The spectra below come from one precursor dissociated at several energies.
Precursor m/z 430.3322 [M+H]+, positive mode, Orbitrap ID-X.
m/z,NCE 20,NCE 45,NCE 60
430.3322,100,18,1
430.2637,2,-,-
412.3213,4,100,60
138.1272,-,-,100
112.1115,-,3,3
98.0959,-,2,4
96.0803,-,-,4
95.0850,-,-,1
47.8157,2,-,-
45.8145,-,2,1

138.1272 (C9H16N+) becomes the base peak at high energy, while 430.3322 (C27H44NO3+) holds that role at low energy.
formula	C27H43NO3
class	Steroidal alkaloids
smiles	CC1CCC2N(C1)CC1C3CC4C(CC(=O)C5CC(O)CCC54C)C3CCC1C2(C)O
main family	Liliaceae
